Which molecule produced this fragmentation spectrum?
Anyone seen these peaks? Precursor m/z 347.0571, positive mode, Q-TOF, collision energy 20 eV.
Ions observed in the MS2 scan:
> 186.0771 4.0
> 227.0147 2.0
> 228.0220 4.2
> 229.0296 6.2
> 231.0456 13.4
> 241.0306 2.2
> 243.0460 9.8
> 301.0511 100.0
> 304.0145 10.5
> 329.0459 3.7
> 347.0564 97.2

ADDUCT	[M+H]+
NEUTRAL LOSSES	H2O (water) to 329.0459, CH2O2 (formic acid (or H2O + CO)) to 301.0511
FORMULA	C14H16Cl2N2O4
GROUPS	carboxylic acid; amide; aniline nitrogen; benzene ring; piperazine; aryl chloride
SMILES	O=C(O)COCC(=O)N1CCN(c2ccc(Cl)cc2Cl)CC1
